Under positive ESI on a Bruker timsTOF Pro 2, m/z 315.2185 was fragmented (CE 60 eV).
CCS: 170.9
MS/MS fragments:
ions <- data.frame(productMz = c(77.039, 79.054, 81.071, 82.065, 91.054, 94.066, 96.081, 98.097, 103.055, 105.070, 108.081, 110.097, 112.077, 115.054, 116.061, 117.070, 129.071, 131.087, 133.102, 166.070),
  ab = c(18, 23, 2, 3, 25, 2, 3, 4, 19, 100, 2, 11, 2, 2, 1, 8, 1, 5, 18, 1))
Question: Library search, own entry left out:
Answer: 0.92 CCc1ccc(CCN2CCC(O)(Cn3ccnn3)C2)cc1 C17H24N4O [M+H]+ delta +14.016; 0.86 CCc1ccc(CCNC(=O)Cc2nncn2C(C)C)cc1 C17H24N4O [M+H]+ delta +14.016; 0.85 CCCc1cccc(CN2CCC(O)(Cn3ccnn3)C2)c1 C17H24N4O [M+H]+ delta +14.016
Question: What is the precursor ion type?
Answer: [M+H]+
Question: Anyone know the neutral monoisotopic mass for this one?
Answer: 314.2107
Question: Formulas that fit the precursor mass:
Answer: C18H26N4O (+1.8 ppm), C16H31N2O2P (-3.5 ppm), C13H26F4N4 (+5.9 ppm); 13 CHNOPSFCl formulas within 10 ppm
Question: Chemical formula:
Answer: C18H26N4O
Question: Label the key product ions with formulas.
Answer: 133.102 C10H13+; 117.070 C9H9+; 110.097 C7H12N+; 105.070 C8H9+; 103.055 C8H7+; 91.054 C7H7+; 79.054 C6H7+; 77.039 C6H5+
Question: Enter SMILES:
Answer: CCc1ccccc1CCN1CCCC(O)(Cn2ccnn2)C1
